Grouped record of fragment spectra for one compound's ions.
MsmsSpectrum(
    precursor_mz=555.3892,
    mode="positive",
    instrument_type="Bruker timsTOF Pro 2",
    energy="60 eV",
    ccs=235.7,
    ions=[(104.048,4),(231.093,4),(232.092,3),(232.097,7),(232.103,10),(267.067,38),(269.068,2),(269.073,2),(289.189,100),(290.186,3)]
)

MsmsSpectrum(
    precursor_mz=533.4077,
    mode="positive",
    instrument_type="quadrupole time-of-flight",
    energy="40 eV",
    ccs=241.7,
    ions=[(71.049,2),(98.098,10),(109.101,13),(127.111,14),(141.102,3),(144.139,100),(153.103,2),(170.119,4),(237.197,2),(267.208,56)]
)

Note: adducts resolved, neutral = 266.2000 from 555.3892 as [2M+Na]+, 266.2002 from 533.4077 as [2M+H]+.
FORMULA: C15H26N2O2
FRAGMENTS: from the [2M+Na]+ precursor, 289.189 C15H26N2NaO2+, 104.048 C7H6N+
SMILES: CC(C)C1OCCC1CNC(=O)NC1CC=CCC1
